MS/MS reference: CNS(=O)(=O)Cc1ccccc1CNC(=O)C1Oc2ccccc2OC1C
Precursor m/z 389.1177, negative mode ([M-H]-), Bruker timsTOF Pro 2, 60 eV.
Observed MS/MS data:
63.963 (0.09) = O2S-, 64.971 (0.13) = HO2S-, 93.034 (0.03) = C6H5O-, 93.997 (0.45) = CH4NO2S-
108.022 (1.00) = C6H4O2-, 108.046 (0.16), 109.030 (0.94) = C6H5O2-, 116.050 (0.08) = C8H6N-
118.029 (0.05) = C7H4NO-, 134.024 (0.04) = C7H4NO2-, 144.045 (0.02) = C9H6NO-, 147.045 (0.02) = C9H7O2-
149.061 (0.04) = C9H9O2-, 182.028 (0.05) = C8H8NO2S-, 208.078 (0.02) = C14H10NO-
CCS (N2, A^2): 188.7
